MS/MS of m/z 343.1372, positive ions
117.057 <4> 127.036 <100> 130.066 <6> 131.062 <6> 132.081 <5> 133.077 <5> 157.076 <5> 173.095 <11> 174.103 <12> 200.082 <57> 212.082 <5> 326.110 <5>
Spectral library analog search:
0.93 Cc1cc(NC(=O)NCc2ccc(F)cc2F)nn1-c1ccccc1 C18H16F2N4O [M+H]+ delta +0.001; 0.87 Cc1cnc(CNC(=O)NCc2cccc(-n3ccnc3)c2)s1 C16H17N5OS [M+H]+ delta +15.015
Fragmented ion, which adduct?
[M+H]+
Composition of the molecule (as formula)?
C18H16F2N4O
What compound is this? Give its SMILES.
Cc1cc(NC(=O)NCc2ccc(F)c(F)c2)nn1-c1ccccc1
Instrument:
Bruker timsTOF Pro 2
Energy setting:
40 eV
Collision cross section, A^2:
184.9
